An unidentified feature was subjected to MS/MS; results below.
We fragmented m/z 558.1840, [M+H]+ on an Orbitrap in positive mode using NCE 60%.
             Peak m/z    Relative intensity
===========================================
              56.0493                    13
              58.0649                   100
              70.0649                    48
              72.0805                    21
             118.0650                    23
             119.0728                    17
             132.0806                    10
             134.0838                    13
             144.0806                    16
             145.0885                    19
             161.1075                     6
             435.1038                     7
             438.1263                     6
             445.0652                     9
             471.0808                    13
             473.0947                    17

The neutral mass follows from [M+H]+ as 558.1840 - 1.0073 = 557.1767 Da.
Formula: C29H28ClN7OS, +0.5 ppm, RDBE 19 (one of 266 candidates at 5 ppm).
Subformula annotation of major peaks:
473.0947 C24H18ClN6OS+, loss of C5H11N
145.0885 C10H11N+, loss of C19H18ClN6OS
144.0806 C10H10N+, loss of C19H19ClN6OS
119.0728 C8H9N+, loss of C21H20ClN6OS
118.0650 C8H8N+, loss of C21H21ClN6OS
72.0805 C4H10N+, loss of C25H19ClN6OS
70.0649 C4H8N+, loss of C25H21ClN6OS
58.0649 C3H8N+, loss of C26H21ClN6OS
56.0493 C3H6N+, loss of C26H23ClN6OS
Fragments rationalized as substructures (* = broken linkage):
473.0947 *N(*)c1ccc(Nc2ncc3cc(-c4ccc(-c5cncs5)cc4Cl)c(=O)n(CC)c3n2)cc1
Compound: CCn1c(=O)c(-c2ccc(-c3cncs3)cc2Cl)cc2cnc(Nc3ccc(N4CCN(C)CC4)cc3)nc21; Formula: C29H28ClN7OS
Into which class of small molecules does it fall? Piperazines
